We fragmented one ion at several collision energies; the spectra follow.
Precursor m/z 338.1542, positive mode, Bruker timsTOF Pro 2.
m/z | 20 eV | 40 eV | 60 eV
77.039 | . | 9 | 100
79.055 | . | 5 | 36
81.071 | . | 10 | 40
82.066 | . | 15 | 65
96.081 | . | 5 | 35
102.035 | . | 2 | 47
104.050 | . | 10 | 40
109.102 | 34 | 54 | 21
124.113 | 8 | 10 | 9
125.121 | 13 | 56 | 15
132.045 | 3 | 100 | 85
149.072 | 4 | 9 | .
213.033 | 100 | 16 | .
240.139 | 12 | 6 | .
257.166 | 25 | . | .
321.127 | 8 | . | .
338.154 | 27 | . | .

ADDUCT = [M+H]+
FRAGMENTS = 132.045 C8H6NO+; 125.121 C8H15N+; 109.102 C8H13+; 104.050 C7H6N+; 102.035 C7H4N+; 96.081 C6H10N+; 82.066 C5H8N+; 81.071 C6H9+
FORMULA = C16H23N3O3S
SMILES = C1CCCC(N)(CNS(=O)(=O)Cc2noc3ccccc23)CC1
NAME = N-[(1-aminocycloheptyl)methyl]-1-(1,2-benzoxazol-3-yl)methanesulfonamide
